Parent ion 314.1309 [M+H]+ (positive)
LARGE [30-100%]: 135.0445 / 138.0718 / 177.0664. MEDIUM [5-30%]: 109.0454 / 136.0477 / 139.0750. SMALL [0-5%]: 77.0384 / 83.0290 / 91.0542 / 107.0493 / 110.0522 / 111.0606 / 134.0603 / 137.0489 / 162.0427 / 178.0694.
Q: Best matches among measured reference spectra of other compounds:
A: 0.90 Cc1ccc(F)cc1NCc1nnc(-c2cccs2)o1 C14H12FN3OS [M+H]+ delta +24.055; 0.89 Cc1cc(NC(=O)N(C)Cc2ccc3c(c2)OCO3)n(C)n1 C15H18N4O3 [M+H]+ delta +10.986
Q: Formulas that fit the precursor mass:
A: C17H16FN3O2 (+3.1 ppm), C10H24N3O4PS (+3.5 ppm), C12H14F3N7 (-8.5 ppm); 37 CHNOPSFCl formulas within 10 ppm
Q: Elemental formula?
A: C17H16FN3O2
Q: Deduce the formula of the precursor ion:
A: C17H17FN3O2+
Q: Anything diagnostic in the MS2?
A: 109.0454 = fluorobenzyl; 77.0384 = phenyl
Q: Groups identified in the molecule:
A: methoxy; aniline nitrogen; benzene ring; aryl fluoride
Q: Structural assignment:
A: c1(C)c(F)cccc1NCc1nnc(-c2ccccc2OC)o1
Q: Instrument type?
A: Bruker timsTOF Pro 2
Q: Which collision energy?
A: 40 eV
Q: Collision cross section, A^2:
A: 172.8
